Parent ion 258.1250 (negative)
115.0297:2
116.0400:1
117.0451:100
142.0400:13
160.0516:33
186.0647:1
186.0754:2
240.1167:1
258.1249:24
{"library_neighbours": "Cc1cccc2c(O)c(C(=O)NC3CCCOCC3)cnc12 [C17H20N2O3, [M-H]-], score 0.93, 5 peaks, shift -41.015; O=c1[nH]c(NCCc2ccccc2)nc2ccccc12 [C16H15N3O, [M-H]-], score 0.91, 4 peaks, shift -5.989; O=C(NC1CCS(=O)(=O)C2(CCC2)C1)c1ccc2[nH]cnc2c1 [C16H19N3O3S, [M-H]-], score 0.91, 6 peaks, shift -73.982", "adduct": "[M-H]-", "neutral_mass": "259.1321", "formula": "C14H17N3O2", "name": "N-(3-hydroxycyclohexyl)-1H-1,3-benzodiazole-5-carboxamide", "smiles": "O=C(NC1CCCC(O)C1)c1ccc2[nH]cnc2c1", "instrument": "Bruker timsTOF Pro 2", "collision_energy": "40 eV", "ccs": "170.6"}
